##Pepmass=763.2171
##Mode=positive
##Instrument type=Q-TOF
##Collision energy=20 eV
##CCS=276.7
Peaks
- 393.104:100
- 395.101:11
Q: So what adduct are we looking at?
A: [2M+Na]+
Q: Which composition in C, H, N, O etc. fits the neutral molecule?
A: C15H22N4O3S2
Q: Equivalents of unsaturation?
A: 7
